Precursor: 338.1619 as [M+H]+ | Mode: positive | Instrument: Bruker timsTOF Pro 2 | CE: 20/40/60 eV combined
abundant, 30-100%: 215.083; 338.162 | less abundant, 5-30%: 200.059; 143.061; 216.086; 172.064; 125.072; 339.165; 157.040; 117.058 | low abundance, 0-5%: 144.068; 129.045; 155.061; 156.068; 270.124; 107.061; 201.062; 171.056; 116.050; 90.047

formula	C18H19N5O2
smiles	COc1ccc(C)cc1-n1ccc(C(=O)N2CC(n3cccn3)C2)n1
